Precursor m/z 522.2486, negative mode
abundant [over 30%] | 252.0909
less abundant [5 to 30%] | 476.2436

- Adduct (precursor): [M+HCOO]-
- Neutral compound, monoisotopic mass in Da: 477.2507
- Assigned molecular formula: C24H36ClN5O3
- Any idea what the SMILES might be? CCC(CC)C(=O)N1CCC(NC(=O)N2CCN(CC(=O)Nc3ccccc3Cl)CC2)CC1
- Instrument: Orbitrap ID-X
- Which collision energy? NCE 15%
